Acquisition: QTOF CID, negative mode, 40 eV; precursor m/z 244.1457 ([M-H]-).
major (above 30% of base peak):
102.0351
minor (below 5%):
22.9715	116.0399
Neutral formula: C14H19N3O
Name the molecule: 2-[(4-cyanophenyl)amino]-N-(2-methylbutan-2-yl)acetamide
Compound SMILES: CCC(C)(C)NC(=O)CNc1ccc(C#N)cc1
